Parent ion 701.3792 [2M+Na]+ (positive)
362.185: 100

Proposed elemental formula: C20H25N3O2. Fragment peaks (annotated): 362.185 C20H25N3NaO2+. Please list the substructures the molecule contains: amide; benzene ring; piperidine. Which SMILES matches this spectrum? C1CN(C(=O)c2ccccc2)CCC1c1nc(C2CCCCC2)no1. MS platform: Bruker timsTOF Pro 2. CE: 40 eV. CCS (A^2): 265.1.
